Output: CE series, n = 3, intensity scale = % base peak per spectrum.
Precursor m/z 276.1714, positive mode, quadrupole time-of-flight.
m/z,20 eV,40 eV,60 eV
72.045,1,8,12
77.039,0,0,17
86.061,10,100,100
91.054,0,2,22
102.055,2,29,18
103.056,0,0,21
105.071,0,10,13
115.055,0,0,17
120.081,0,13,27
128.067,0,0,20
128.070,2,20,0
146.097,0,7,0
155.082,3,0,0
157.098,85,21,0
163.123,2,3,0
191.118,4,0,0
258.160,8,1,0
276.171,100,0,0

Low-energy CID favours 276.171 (C15H22N3O2+), whereas high-energy CID favours 86.061 (C4H8NO+).
- So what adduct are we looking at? [M+H]+
- Formula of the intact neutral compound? C15H21N3O2
- Molecular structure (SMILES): O=C(C1CNCCO1)N1CCNCC1c1ccccc1
